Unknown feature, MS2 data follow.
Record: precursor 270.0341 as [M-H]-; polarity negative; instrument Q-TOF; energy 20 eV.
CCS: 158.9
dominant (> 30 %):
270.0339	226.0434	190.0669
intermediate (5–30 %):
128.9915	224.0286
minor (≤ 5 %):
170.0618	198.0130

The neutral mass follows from [M-H]- as 270.0341 + 1.0073 = 271.0414 Da.
Against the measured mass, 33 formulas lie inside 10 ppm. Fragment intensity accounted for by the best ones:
C12H11ClFNO3 +0.8 ppm, 100%
C11H11FNO4P +1.5 ppm, 100%
C6H12ClFN5O2P +4.6 ppm, 100%
C14H10NO3P +5.7 ppm, 100%
Explained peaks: C12H11ClFNO3 ties C14H10NO3P. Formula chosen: C12H11ClFNO3 (+0.8 ppm, RDBE 7).
Product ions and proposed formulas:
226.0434 C11H10ClFNO-, loss of carbon dioxide (CO2)
224.0286 C11H8ClFNO-, loss of formic acid (or H2O + CO) (CH2O2)
190.0669 C11H9FNO-, loss of CHClO2
128.9915 C6H3ClF-, loss of C6H7NO3
The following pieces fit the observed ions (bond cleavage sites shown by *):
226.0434 *C1CCCN1C(=O)c1ccc(F)c(Cl)c1
224.0286 *C1CCCN1C(=O)c1ccc(F)c(Cl)c1
190.0669 *c1cc(C(=O)N2CCCC2*)ccc1F
128.9915 *c1ccc(F)c(Cl)c1
Solution: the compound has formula C12H11ClFNO3 and SMILES O=C(O)C1CCCN1C(=O)c1ccc(F)c(Cl)c1.
